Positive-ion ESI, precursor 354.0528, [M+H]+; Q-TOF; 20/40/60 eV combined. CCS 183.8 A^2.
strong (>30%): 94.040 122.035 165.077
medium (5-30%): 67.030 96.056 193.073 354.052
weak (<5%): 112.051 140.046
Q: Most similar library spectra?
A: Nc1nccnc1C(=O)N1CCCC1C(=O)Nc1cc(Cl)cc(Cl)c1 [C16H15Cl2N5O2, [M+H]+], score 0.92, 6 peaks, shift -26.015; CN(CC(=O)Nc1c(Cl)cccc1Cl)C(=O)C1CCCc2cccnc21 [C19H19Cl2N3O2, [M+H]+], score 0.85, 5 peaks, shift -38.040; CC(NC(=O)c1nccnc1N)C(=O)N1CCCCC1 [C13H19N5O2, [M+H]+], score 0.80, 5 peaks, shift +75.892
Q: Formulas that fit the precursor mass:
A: C8H17ClFN3O7S (-1.3 ppm), C14H13Cl2N5O2 (+2.5 ppm), C11H14Cl2F5N3 (-8.4 ppm); 128 CHNOPSFCl formulas within 10 ppm
Q: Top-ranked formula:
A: C14H13Cl2N5O2
Q: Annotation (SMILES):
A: CN(CC(=O)Nc1ccc(Cl)c(Cl)c1)C(=O)c1nccnc1N
